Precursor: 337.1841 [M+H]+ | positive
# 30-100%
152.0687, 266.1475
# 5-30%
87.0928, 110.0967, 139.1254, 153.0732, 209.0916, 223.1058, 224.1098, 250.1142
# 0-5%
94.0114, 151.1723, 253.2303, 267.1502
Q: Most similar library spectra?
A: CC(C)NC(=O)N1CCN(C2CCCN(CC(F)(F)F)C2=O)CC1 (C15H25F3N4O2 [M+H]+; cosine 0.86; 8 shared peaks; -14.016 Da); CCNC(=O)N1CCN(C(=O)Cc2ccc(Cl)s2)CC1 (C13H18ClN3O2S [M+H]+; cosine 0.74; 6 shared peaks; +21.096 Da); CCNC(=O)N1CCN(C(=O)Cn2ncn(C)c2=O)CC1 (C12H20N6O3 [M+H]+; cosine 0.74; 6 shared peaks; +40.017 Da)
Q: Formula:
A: C14H23F3N4O2
Q: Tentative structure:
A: C1CN(C2CCCN(CC(F)(F)F)C2=O)CCN1C(=O)NCC
Q: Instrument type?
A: Bruker timsTOF Pro 2
Q: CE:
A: 40 eV
Q: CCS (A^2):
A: 179.5
